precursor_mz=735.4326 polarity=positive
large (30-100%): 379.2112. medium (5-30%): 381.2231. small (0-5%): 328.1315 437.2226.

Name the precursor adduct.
[2M+Na]+
Suggest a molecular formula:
C20H28N4O2
Give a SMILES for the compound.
O1CCC(CNC(=O)C2CCCN2Cc2nc3ccccc3n2C)CC1
Instrument:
Bruker timsTOF Pro 2
Collision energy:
20 eV
Collision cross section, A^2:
268.1
